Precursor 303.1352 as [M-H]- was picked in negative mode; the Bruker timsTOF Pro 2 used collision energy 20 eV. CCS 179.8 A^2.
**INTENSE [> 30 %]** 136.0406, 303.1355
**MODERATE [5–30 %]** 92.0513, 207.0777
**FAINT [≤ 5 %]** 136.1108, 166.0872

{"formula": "C16H20N2O4", "fragments": "207.0777 C10H11N2O3-, 166.0872 C9H12NO2-, 136.0406 C7H6NO2-, 92.0513 C6H6N-", "smiles": "CC(NC(=O)C1CCCC1)C(=O)Nc1ccc(C(=O)O)cc1"}
